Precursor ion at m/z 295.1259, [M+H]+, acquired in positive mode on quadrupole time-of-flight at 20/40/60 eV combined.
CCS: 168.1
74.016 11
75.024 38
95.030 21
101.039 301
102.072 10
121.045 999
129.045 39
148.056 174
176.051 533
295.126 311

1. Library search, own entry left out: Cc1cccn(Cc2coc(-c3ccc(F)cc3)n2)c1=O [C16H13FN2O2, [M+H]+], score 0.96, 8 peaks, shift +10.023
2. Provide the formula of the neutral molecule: C15H16F2N2O2
3. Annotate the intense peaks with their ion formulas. 148.056 C9H7FN+; 101.039 C5H6FO+
4. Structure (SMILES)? OCC1CC(F)CN1Cc1coc(-c2ccc(F)cc2)n1
